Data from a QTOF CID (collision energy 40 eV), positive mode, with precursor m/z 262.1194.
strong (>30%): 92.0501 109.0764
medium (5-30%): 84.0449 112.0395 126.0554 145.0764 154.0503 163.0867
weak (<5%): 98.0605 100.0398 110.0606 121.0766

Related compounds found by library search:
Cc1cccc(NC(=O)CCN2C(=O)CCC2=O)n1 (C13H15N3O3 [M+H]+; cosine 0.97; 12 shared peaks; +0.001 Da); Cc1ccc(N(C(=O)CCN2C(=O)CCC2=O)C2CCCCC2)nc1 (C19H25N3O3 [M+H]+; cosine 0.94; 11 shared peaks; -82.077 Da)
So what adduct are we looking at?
[M+H]+
Which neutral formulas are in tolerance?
C13H15N3O3 (+3.0 ppm), C11H17F2N3S (+3.8 ppm), C8H16ClN7O (+6.3 ppm), C8H15F4N3O2 (+8.0 ppm); 16 CHNOPSFCl formulas within 10 ppm
What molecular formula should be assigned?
C13H15N3O3
Resolved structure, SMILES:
Cc1ccnc(NC(=O)CCN2C(=O)CCC2=O)c1
